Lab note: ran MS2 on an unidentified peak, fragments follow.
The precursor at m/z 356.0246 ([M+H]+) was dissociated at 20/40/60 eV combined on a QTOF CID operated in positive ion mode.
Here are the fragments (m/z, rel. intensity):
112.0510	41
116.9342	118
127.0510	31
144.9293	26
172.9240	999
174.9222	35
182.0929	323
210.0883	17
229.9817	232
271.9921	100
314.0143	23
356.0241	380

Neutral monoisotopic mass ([M+H]+): 356.0246 - 1.0073 = 355.0173 Da
Allowing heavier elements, C13H14BrN3O4 fits at +1.6 ppm (RDBE 8).
My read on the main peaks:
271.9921 C10H11BrNO3+, loss of C3H4N2O
229.9817 C8H9BrNO2+, loss of C5H6N2O2
182.0929 C8H12N3O2+, loss of C5H3BrO2
172.9240 C5H2BrO2+, loss of C8H13N3O2
116.9342 C3H2Br+, loss of C10H13N3O4
Structural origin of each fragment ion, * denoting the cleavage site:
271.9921 *C1CN(C(=O)c2ccc(Br)o2)CC(C)O1
229.9817 *C(C)CN(*)C(=O)c1ccc(Br)o1
182.0929 *N1CC(C)OC(c2nnc(C)o2)C1
172.9240 *C(=O)c1ccc(Br)o1
Structure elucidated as Cc1nnc(C2CN(C(=O)c3ccc(Br)o3)CC(C)O2)o1; its formula is C13H14BrN3O4.
A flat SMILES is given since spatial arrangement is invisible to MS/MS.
